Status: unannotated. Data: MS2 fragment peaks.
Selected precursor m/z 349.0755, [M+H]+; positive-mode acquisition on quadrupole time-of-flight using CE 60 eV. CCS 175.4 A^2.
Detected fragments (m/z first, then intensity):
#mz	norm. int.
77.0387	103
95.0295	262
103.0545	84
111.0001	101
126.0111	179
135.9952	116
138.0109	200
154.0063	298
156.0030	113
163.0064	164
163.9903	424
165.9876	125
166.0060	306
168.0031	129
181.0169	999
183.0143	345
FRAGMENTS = 163.9903 C8H3ClNO+, 95.0295 C6H4F+, 77.0387 C6H5+
DIAGNOSTIC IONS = 77.0387 = phenyl
FORMULA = C17H14ClFN2O3
RDBE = 11
SMILES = O=c1c2ccc(Cl)cc2ncn1CC(O)COc1ccc(F)cc1
